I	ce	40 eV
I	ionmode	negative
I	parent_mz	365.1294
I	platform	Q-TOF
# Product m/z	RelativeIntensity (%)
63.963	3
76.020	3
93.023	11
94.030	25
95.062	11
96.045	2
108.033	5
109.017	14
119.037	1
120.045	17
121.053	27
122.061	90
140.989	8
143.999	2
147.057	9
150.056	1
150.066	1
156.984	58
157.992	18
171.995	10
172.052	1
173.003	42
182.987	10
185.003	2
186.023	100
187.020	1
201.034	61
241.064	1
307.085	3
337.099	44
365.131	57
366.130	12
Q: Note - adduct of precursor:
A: [M-H]-
Q: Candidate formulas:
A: C16H22N4O4S (+1.4 ppm), C13H23FN4O5S (-1.8 ppm), C17H23N2O5P (+6.1 ppm), C14H27ClF3O3P (+7.7 ppm); 94 CHNOPSFCl formulas within 10 ppm
Q: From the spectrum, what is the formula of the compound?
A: C16H22N4O4S
Q: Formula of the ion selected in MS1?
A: C16H21N4O4S-
Q: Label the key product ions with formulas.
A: 201.034 C7H9N2O3S-, 186.023 C7H8NO3S-, 122.061 C7H8NO-
Q: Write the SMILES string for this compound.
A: CCOc1ccc(S(=O)(=O)NC2CCOC2c2cnn(CC)c2)cn1
